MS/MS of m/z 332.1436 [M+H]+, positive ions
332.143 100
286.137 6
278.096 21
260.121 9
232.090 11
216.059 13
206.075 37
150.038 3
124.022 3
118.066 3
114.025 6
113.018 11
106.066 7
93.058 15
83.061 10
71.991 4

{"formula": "C17H21N3O2S", "fragments": "278.096 C13H16N3O2S+, 206.075 C10H12N3S+, 93.058 C6H7N+", "smiles": "CC(OCC1CC1)C(=O)Nc1ccccc1Sc1nccn1C", "instrument": "Bruker timsTOF Pro 2", "collision_energy": "stepped 20/40/60 eV", "ccs": "178.5"}
